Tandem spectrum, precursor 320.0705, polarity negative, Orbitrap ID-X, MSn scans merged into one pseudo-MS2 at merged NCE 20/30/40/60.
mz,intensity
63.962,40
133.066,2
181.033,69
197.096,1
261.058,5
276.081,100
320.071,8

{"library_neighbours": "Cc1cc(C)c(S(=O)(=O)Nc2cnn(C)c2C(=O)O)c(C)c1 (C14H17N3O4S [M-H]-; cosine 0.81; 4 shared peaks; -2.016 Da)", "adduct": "[M-H]-", "candidate_formulas": "C12H17F2N3OS2 (-1.0 ppm), C14H15N3O4S (-1.7 ppm), C14H13ClFN5O (-4.6 ppm); 35 CHNOPSFCl formulas within 5 ppm", "formula": "C14H15N3O4S", "fragments": "276.081 C13H14N3O2S-; 181.033 C9H9O2S-; 63.962 O2S-", "neutral_losses": "CO2 (carbon dioxide) to 276.081", "smiles": "Cn1ncc(NS(=O)(=O)c2ccc3c(c2)CCC3)c1C(=O)O", "name": "4-(2,3-dihydro-1H-indene-5-sulfonamido)-1-methyl-1H-pyrazole-5-carboxylic acid"}
